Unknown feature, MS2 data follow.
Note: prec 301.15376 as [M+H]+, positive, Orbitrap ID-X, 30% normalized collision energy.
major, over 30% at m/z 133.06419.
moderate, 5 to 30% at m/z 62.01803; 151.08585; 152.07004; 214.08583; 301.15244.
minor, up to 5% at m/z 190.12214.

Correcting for [M+H]+, the parent compound comes out at 301.15376 - 1.0073 = 300.1465 Da.
Within 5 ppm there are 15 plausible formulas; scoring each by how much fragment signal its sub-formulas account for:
C12H21ClN6O -0.2 ppm, 96%
C11H21N6O2P +0.4 ppm, 96%
C10H17FN8O2 +2.1 ppm, 96%
C17H20N2O3 -3.0 ppm, 96%
Candidate C17H20N2O3 preferred (-3.0 ppm, RDBE 9); candidates such as C12H21ClN6O achieve the same coverage only with more heteroatom kinds.
Fragment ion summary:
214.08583 C13H12NO2+, loss of C4H9NO
190.12214 C12H16NO+, loss of C5H5NO2
152.07004 C8H10NO2+, loss of C9H11NO
151.08585 C8H11N2O+, loss of C9H10O2
133.06419 C9H9O+, loss of C8H12N2O2
Explained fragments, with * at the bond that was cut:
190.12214 *CCCNC(=O)c1ccc(C)c(C)c1
152.07004 *CCCNC(=O)c1ccco1
133.06419 *C(=O)c1ccc(C)c(C)c1
Structure: o1cccc1C(=O)NCCCNC(=O)c1ccc(C)c(C)c1 (C17H20N2O3).
